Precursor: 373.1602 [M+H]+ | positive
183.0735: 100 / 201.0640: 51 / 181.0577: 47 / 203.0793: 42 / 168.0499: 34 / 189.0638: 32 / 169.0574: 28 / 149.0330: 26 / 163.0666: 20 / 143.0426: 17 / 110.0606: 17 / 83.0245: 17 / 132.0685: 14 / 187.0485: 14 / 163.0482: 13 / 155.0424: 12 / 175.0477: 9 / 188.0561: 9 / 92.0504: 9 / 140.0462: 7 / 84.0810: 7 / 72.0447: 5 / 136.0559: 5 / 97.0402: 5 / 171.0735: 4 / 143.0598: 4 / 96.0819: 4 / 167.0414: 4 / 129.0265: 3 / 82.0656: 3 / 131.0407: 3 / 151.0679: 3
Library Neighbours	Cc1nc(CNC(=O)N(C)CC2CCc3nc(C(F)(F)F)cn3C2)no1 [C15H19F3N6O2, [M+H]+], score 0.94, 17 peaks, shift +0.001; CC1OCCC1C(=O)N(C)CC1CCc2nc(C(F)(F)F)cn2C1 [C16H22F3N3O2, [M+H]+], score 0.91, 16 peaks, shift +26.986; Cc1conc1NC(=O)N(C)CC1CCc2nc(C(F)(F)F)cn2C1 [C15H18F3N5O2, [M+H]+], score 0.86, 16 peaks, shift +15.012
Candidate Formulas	C15H19F3N6O2 (+2.1 ppm), C12H21ClN10O2 (-2.2 ppm), C17H25FN2O4S (+2.7 ppm), C15H24F4N2O2S (+9.3 ppm); 96 CHNOPSFCl formulas within 10 ppm
Formula	C15H19F3N6O2
Fragments	203.0793 C9H10F3N2+, 201.0640 C9H8F3N2+, 189.0638 C8H8F3N2+, 181.0577 C9H7F2N2+, 169.0574 C8H7F2N2+
Groups	urea, imidazole, trifluoromethyl
Smiles	Cc1noc(CNC(=O)N(C)CC2CCc3nc(C(F)(F)F)cn3C2)n1
Instrument	Bruker timsTOF Pro 2
Collision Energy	60 eV
Ccs	171.4
